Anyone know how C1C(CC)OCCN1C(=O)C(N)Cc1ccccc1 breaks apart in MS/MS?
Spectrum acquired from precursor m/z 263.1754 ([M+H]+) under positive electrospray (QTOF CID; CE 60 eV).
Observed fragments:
abundant [> 30 %] at m/z 77.039 [C6H5+]	103.055 [C8H7+]	120.081 [C8H10N+].
less abundant [5–30 %] at m/z 91.055 [C7H7+]	93.070 [C7H9+].
low abundance [≤ 5 %] at m/z 102.047 [C8H6+]	116.107 [C6H14NO+]	118.066 [C8H8N+]	119.073 [C8H9N+].
